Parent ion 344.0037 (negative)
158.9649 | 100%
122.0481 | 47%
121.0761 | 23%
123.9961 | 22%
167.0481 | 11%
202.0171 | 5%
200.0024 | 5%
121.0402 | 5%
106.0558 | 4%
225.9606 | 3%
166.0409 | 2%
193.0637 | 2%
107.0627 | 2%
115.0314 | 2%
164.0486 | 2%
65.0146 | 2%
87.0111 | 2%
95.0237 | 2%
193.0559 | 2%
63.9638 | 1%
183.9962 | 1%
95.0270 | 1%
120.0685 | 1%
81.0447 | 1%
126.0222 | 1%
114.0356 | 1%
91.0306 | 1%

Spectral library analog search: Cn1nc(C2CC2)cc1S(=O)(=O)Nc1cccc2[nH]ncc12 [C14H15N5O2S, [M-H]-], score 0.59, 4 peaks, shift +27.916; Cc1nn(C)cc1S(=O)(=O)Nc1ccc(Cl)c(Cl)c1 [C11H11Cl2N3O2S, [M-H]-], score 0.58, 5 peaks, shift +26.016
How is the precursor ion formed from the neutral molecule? [M-H]-
Proposed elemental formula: C13H13Cl2N3O2S
PRECURSOR_FORMULA: C13H12Cl2N3O2S-
Structure, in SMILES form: c1(S(=O)(=O)Nc2c(Cl)cccc2Cl)cc(C2CC2)nn1C
Instrument: Bruker timsTOF Pro 2
Collision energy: 60 eV
Collision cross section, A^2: 171.1
